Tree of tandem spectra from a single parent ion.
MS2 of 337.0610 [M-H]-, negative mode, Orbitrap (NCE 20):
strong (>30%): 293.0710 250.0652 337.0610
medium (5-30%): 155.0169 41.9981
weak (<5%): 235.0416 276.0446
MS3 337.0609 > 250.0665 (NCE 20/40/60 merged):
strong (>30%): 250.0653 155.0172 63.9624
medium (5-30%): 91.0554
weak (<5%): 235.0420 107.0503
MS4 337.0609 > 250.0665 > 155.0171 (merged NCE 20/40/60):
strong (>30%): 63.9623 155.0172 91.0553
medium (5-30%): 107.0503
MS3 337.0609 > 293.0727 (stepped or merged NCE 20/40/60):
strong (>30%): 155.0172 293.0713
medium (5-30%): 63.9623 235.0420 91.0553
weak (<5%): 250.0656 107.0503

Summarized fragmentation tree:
C13H13N4O5S- -(C2HNO3)-> C11H12N3O2S- -(C4H5N3)-> C7H7O2S-
C13H13N4O5S- -(CO2)-> C12H13N4O3S-
Formula: C13H14N4O5S
Smiles: Cc1cc(S(=O)(=O)Nc2cnn(CC(N)=O)c2)ccc1C(=O)O
